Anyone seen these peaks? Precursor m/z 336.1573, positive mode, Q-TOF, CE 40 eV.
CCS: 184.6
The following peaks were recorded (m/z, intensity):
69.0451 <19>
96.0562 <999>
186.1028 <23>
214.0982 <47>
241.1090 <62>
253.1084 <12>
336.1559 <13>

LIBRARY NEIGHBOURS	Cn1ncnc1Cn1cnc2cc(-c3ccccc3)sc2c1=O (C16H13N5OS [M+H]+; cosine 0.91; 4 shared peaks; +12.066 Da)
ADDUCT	[M+H]+
FORMULA	C17H17N7O
NAME	1-(3,5-dimethylphenyl)-5-[(2-methyl-2H-1,2,3-triazol-4-yl)methyl]-1H,4H,5H-pyrazolo[3,4-d]pyrimidin-4-one
SMILES	Cc1cc(C)cc(-n2ncc3c(=O)n(Cc4cnn(C)n4)cnc32)c1
